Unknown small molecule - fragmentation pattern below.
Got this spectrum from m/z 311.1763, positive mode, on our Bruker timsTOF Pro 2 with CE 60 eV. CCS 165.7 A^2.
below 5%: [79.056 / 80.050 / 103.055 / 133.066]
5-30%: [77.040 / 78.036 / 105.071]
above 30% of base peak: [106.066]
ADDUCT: [M+H]+
FORMULA: C19H22N2O2
GROUPS: amide, benzene ring, pyridine
SMILES: CN(CCc1ccncc1)C(=O)CC1CCOc2ccccc21
NAME: 2-(3,4-dihydro-2H-1-benzopyran-4-yl)-N-methyl-N-[2-(pyridin-4-yl)ethyl]acetamide
